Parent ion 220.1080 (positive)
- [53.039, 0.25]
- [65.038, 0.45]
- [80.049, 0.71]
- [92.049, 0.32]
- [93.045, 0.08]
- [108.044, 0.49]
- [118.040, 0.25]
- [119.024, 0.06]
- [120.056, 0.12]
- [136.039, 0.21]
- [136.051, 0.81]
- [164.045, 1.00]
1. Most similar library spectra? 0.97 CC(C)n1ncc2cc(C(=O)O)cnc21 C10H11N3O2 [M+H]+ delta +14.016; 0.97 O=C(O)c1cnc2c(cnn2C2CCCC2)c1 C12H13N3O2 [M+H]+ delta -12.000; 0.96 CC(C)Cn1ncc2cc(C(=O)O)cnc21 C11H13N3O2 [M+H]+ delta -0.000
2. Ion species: [M+H]+
3. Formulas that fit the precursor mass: C11H13N3O2 (-0.2 ppm), C6H14ClN7 (+3.7 ppm)
4. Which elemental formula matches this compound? C11H13N3O2
5. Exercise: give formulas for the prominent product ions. 164.045 C7H6N3O2+; 136.051 C6H6N3O+; 120.056 C6H6N3+; 118.040 C6H4N3+
6. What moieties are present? carboxylic acid; pyridine; pyrazole
7. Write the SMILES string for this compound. CCC(C)n1ncc2cc(C(=O)O)cnc21
8. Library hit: 1-(butan-2-yl)-1H-pyrazolo[3,4-b]pyridine-5-carboxylic acid
9. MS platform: Orbitrap ID-X
10. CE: 60% (normalized)
